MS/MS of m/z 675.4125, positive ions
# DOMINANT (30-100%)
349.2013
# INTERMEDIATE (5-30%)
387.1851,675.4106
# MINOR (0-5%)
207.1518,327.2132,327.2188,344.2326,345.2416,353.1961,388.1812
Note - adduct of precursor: [2M+Na]+
Which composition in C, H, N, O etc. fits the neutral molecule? C19H26N4O
Double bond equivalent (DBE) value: 9
Annotation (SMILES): C1CCc2nnc(CNC(c3ccccc3OC)C3CCCC3)n21
Which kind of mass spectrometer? Bruker timsTOF Pro 2
Collision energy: 20 eV
Collision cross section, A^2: 255.8
